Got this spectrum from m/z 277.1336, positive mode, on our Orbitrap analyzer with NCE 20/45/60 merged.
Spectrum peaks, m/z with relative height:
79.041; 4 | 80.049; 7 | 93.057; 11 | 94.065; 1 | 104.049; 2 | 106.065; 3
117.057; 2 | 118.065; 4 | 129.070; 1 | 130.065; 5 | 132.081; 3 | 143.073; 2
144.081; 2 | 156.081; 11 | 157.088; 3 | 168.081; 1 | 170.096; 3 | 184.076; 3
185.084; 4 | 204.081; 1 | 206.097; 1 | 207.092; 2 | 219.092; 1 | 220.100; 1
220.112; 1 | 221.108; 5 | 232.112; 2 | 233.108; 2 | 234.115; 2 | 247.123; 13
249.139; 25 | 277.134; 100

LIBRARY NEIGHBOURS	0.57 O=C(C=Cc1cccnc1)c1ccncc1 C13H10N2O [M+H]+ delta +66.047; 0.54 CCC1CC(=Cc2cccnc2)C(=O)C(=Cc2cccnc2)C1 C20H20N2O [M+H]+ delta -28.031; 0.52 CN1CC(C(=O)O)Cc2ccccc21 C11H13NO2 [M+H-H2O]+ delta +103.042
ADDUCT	[M+H]+
NEUTRAL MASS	276.1263
FORMULA	C18H16N2O
CLASS	Organoheterocyclic compounds / Pyridines and derivatives
SMILES	O=C1C(=Cc2ccncc2)CCCC1=Cc1ccncc1
NAME	SC66
